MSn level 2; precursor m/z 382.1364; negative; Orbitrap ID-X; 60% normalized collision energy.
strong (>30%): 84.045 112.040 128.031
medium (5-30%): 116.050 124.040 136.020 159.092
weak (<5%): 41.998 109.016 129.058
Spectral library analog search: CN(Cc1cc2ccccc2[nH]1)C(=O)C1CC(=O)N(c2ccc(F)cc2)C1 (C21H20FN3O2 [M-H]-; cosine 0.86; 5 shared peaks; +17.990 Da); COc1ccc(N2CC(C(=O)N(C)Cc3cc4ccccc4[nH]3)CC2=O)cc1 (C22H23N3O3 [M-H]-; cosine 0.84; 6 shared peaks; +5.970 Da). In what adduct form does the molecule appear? [M-H]-. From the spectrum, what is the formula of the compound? C21H19F2N3O2. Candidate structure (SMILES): CN(Cc1cc2ccccc2[nH]1)C(=O)C1CC(=O)N(c2c(F)cccc2F)C1.
